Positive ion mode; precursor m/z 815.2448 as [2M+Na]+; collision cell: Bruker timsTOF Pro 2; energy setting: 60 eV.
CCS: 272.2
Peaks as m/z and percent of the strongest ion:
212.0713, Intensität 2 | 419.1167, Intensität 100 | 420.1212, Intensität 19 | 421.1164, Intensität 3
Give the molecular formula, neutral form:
C19H25ClN2O3S
Formula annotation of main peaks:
419.1167 C19H25ClN2NaO3S+
Does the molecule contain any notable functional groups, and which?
sulfone; urea; benzene ring; aryl chloride
What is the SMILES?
O=C(NC1CC(c2ccccc2Cl)C1)N1CCC2(CCC2)S(=O)(=O)CC1
